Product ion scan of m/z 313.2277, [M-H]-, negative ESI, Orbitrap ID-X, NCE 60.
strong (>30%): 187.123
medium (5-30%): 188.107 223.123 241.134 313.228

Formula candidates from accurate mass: C15H30F4N2 (+1.5 ppm), C13H27FN8 (+2.2 ppm), C20H30N2O (-2.7 ppm); 4 CHNOPSFCl formulas within 5 ppm
MolecularFormula: C20H30N2O
What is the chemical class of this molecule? Organic nitrogen compounds > Organonitrogen compounds > N-arylamides
Proper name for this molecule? N-{1H,2H,3H,5H,6H,7H,8H-CYCLOPENTA[B]QUINOLIN-9-YL}-2-PROPYLPENTANAMIDE
Deduced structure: CCCC(CCC)C(=O)Nc1c2c(nc3c1CCC3)CCCC2
